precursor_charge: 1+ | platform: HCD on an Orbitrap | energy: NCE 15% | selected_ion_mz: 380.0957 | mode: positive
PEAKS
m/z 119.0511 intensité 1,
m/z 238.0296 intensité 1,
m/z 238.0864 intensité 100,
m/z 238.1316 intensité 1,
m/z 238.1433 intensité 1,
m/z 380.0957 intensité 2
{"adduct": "[M+H]+", "formula": "C21H17NO4S", "smiles": "Cc1ccc(C(=O)Nc2cccc(C(=O)OCC(=O)c3cccs3)c2)cc1", "name": "2-oxo-2-(2-thienyl)ethyl 3-[(4-methylbenzoyl)amino]benzoate"}
